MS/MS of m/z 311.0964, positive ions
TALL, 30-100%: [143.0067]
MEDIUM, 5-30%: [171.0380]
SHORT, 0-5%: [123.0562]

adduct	[M+H]+
neutral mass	310.0884
candidate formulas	C17H20Cl2O (0.0 ppm), C10H13F3N4O4 (+0.8 ppm), C15H16ClFN2O2 (+2.2 ppm), C14H16FN2O3P (+2.8 ppm), C8H18F4N4S2 (-5.7 ppm); 56 CHNOPSFCl formulas within 10 ppm
formula	C15H16ClFN2O2
smiles	Cc1noc(C)c1NC(=O)C(C)(C)c1cccc(Cl)c1F
instrument	Bruker timsTOF Pro 2
collision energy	40 eV
ccs	169.3
